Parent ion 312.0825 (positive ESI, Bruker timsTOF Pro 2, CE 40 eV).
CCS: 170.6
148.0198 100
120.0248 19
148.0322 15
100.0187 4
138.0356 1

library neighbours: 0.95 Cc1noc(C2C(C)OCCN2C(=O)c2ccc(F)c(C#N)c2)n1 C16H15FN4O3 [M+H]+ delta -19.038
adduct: [M+H]+
candidate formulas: C13H14FN3O3S (+4.0 ppm), C6H14F4N5O3P (-5.8 ppm), C8H14F5N3O2S (+8.1 ppm), C14H15FNO4P (+9.5 ppm); 65 CHNOPSFCl formulas within 10 ppm
formula: C13H14FN3O3S
smiles: c1(C(=O)N2CCC(S(=O)(=O)NC)C2)ccc(F)c(C#N)c1
name: 1-(3-cyano-4-fluorobenzoyl)-N-methylpyrrolidine-3-sulfonamide
